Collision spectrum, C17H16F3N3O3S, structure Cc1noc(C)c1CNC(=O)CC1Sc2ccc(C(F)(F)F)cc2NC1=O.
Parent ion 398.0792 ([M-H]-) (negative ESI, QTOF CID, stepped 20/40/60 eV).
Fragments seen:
• 131.9903 | 0.040
• 144.9932 | 0.065
• 172.0037 | 0.176
• 172.0105 | 0.026
• 192.0100 | 1.000
Collision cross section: 195.4
